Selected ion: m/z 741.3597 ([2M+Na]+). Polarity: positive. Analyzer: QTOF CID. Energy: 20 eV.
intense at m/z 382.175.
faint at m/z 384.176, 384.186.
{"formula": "C19H25N3O4"}
